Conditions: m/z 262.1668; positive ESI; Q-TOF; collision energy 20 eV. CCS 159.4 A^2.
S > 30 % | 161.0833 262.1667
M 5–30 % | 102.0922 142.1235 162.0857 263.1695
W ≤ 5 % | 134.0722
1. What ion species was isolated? [M+H]+
2. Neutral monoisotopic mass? 261.1590
3. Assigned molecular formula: C13H19N5O
4. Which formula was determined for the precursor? C13H20N5O+
5. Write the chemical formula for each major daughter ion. 161.0833 C8H9N4+, 142.1235 C8H16NO+, 134.0722 C7H8N3+, 102.0922 C5H12NO+
6. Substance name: 3-{[2-(3-methylmorpholin-4-yl)propyl]amino}pyrazine-2-carbonitrile
7. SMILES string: CC(CNc1nccnc1C#N)N1CCOCC1C
